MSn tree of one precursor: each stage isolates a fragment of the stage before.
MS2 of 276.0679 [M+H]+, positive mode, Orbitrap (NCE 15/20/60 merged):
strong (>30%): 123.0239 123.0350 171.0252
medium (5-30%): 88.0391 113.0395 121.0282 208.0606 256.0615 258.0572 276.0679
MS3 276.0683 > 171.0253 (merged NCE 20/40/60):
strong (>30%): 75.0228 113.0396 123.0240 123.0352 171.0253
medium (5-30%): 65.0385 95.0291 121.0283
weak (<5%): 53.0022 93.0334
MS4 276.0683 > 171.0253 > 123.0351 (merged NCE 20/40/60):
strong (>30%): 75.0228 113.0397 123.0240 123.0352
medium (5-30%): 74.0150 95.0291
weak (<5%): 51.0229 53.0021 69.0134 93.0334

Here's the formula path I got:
C11H12F2NO5+ -(C3H7NO3)-> C8H5F2O2+
Provide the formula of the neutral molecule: C11H11F2NO5. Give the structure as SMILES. O=C(NC(CO)C(=O)O)c1ccccc1OC(F)F.
